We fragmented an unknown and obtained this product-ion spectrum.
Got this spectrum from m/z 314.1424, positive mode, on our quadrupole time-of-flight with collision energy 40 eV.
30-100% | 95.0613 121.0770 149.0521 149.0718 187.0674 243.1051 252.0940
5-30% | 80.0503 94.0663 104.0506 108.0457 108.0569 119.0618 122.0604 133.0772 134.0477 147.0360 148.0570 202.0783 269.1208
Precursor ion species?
[M+H]+
Any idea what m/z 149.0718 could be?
C8H9N2O+
Molecular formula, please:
C16H16FN5O
Which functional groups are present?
amide, aniline nitrogen, nitrile, benzene ring, pyrrolidine, pyrazole, aryl fluoride
Annotation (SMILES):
Cn1cc(C2CN(c3cccc(F)c3C#N)CC2C(N)=O)cn1
